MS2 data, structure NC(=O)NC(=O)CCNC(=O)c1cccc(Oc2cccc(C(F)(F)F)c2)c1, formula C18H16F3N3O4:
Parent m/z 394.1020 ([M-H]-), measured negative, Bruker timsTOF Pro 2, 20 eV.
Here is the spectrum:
**abundant (>30%)** 351.095 [C17H14F3N2O3-]
**less abundant (5-30%)** 280.065 281.060 280.060 [C14H9F3NO2-] 280.057 280.070 352.094
CCS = 194.0
